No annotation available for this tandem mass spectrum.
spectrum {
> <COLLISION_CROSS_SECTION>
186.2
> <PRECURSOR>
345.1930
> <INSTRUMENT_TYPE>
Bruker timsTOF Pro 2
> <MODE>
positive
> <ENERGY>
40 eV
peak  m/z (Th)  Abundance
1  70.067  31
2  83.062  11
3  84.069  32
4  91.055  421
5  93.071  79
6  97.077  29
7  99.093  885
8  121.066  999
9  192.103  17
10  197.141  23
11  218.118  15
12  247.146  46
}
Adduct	[M+H]+
Neutral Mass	344.1848
Diagnostic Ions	91.055 = benzyl/tropylium
Formula	C18H24N4O3
Groups	amide; methoxy; tertiary amine; benzene ring; piperazine
Smiles	CCc1nc(CN2CCN(C(=O)Cc3ccccc3OC)CC2)no1
